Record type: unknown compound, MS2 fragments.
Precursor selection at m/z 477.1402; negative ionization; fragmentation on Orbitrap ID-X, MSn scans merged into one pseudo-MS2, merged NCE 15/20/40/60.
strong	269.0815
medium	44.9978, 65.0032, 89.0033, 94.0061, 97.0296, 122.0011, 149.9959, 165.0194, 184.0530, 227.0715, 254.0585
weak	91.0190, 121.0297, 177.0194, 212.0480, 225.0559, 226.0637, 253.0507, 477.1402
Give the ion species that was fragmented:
[M+HCOO]-
What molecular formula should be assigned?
C22H24O9
In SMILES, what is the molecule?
COc1cc(OC2OC(CO)C(O)C(O)C2O)cc2c1C(=O)CC(c1ccccc1)O2
Identify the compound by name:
5-MethoxyPinocembroside
